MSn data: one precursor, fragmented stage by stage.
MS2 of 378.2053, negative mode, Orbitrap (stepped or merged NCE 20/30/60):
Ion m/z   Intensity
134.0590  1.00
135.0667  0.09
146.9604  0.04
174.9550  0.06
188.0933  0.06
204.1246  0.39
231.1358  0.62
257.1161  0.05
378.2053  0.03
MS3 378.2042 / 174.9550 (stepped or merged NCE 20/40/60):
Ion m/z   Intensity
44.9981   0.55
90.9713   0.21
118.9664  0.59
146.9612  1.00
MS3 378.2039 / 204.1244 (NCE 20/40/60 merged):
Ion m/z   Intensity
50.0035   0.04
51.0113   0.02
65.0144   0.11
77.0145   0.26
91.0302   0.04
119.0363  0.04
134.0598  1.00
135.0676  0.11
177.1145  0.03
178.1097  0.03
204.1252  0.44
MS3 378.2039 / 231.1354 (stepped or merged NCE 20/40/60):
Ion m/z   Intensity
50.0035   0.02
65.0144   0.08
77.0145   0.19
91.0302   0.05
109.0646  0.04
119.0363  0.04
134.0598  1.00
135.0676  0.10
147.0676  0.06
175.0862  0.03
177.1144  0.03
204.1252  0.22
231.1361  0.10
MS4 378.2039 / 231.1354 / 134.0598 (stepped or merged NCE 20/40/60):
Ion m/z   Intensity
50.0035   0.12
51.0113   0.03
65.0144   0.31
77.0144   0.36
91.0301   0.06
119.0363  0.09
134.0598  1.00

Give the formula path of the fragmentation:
C20H24N7O-, minus C10H10N2O gives C10H14N5-
C20H24N7O-, minus C9H9NO gives C11H15N6-, minus C5H9N2 gives C6H6N4-
{"adduct": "[M-H]-", "formula": "C20H25N7O", "name": "4-{3-ETHYL-[1,2,4]TRIAZOLO[4,3-B]PYRIDAZIN-7-YL}-N-(4-ETHYLPHENYL)PIPERAZINE-1-CARBOXAMIDE", "smiles": "C(C)c1nnc2cc(N3CCN(C(=O)Nc4ccc(CC)cc4)CC3)cnn12"}
